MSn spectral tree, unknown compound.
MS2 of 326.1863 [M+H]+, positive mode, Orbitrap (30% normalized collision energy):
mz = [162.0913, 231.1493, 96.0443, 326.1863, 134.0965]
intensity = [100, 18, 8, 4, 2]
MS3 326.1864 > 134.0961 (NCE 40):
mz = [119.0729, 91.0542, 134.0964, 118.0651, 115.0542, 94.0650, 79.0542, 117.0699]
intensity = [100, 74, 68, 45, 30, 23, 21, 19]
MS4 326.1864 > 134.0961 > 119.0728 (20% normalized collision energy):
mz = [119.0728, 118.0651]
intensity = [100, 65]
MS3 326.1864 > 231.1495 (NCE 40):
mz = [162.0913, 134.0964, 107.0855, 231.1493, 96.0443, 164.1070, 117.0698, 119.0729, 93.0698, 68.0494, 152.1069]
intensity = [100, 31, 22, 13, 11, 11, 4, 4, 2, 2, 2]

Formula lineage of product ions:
C19H24N3O2+ -(C10H12N2O2)-> C9H12N+ -(CH3)-> C8H9N+
C19H24N3O2+ -(C5H5NO)-> C14H19N2O+
Which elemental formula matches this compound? C19H23N3O2. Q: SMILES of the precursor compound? C1CC(Oc2ccccn2)CN1C(=O)c1ccc(C(C)C)nc1C.
